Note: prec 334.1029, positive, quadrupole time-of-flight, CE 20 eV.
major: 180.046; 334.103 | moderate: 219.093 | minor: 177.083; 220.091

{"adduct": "[M+H]+", "formula": "C16H16FN3O2S", "fragments": "219.093 C12H12FN2O+, 180.046 C9H7FNO2+, 177.083 C10H10FN2+", "smiles": "CC(=O)Nc1ccc(F)c(C(=O)N(c2nc(C)cs2)C2CC2)c1"}
